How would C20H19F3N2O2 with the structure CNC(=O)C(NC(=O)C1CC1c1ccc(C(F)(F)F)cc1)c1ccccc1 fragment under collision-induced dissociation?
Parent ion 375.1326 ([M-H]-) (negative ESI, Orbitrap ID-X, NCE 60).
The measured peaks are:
|mass|I|
|-----|-----|
|41.003|22|
|41.998|100|
|70.029|20|
|145.026|34|
|145.045|65|
|157.053|20|
|159.042|46|
|165.052|38|
|198.029|28|
